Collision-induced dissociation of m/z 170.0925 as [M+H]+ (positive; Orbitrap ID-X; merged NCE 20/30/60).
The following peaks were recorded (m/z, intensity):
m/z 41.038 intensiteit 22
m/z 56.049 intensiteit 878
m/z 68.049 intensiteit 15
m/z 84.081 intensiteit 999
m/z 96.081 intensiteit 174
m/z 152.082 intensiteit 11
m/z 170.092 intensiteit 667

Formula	C7H11N3O2
Groups	carboxylic acid
Smiles	CCc1c(C(=O)O)nnn1CC
